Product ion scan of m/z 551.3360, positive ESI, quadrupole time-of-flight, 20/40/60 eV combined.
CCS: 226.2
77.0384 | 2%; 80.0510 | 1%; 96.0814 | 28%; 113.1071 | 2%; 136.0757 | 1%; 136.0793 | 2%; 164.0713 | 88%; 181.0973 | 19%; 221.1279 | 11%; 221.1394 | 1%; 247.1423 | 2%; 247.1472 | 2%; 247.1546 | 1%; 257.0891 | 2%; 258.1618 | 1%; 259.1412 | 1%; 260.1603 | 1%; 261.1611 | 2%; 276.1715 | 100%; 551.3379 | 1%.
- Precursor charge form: [2M+H]+
- Which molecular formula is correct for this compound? C15H21N3O2
- Structure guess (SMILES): CCc1nc(O)c(C(=O)NC2CC3(C2)CC3N)cc1C
